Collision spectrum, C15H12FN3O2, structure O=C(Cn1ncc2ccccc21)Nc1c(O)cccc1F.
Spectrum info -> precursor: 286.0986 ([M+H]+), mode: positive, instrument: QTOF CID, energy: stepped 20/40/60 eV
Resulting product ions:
- Minor: 150.035 [C8H5FNO+]
- Intermediate: 77.039 [C6H5+]	103.055	268.089 [C15H11FN3O+]	104.050	140.051 [C7H7FNO+]	286.099 [C15H13FN3O2+]	119.061 [C7H7N2+]
- Dominant: 131.061 [C8H7N2+]
CCS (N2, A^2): 161.7
